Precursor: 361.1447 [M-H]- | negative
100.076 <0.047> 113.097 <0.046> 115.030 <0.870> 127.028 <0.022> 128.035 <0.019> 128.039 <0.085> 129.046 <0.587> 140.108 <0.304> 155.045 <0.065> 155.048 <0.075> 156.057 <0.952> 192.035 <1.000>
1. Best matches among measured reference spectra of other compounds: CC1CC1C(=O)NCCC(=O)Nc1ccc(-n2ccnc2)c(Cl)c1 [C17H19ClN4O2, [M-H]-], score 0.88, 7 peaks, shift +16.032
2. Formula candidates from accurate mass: C18H23ClN4O2 (+2.8 ppm), C14H28ClFO7 (+3.4 ppm), C13H28FO8P (+3.8 ppm), C14H27N4O3PS (-6.0 ppm), C18H20F2N4O2 (-9.5 ppm); 86 CHNOPSFCl formulas within 10 ppm
3. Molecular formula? C18H23ClN4O2
4. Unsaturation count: 9
5. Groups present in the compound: amide; benzene ring; imidazole; aryl chloride
6. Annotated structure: N(C(=O)CCCNC(=O)C(C)(C)C)c1ccc(-n2ccnc2)c(Cl)c1
7. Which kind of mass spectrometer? Bruker timsTOF Pro 2
8. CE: 60 eV
9. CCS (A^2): 192.0
